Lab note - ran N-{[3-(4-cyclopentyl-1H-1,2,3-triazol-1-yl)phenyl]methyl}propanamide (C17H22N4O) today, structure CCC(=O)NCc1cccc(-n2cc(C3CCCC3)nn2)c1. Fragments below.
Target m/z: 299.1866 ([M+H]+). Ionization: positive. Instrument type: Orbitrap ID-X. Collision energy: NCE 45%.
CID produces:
91.0538=32 "C7H7+"
116.0491=36 "C8H6N+"
130.0646=38 "C9H8N+"
169.0883=26
170.0961=38
174.0660=31
198.1275=29
299.1870=100 "C17H23N4O+"
